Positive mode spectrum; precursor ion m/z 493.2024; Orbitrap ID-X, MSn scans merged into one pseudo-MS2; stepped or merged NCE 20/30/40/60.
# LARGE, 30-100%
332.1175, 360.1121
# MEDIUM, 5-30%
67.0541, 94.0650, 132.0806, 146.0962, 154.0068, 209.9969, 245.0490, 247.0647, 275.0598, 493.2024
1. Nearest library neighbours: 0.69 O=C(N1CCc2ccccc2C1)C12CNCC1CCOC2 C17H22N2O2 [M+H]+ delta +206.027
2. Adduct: [M+H]+
3. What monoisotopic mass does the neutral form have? 492.1944
4. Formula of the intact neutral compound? C25H28N6O3S
5. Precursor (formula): C25H29N6O3S+
6. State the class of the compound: Organoheterocyclic compounds > Tetrahydroisoquinolines
7. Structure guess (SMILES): C1CN(C(=O)Cn2cnc3nc(N4CCCC(C(=O)NC5CC5)C4)sc3c2=O)Cc2ccccc21
